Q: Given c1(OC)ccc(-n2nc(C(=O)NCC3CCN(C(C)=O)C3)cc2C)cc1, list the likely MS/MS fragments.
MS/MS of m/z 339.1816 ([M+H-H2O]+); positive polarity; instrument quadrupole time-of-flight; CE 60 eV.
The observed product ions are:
strong (>30%): 240.1132 [C14H14N3O+] 200.0821 [C11H10N3O+] 157.0759 [C10H9N2+] 145.0761 [C9H9N2+] 130.0652 82.0289 [C4H4NO+] 77.0388 [C6H5+]
medium (5-30%): 224.1182 [C14H14N3+] 214.1348 [C13H16N3+] 186.1030 [C11H12N3+] 184.0878 [C11H10N3+] 174.1028 [C10H12N3+] 172.0871 [C10H10N3+] 159.0891 132.0711 128.0494 119.0605 118.0654
